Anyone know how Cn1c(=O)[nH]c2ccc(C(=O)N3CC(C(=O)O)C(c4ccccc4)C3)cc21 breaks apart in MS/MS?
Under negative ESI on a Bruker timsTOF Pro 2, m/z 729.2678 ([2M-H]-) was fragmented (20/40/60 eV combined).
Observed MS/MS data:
117.072; 102 | 190.064; 117 | 202.062; 178 | 364.131; 999
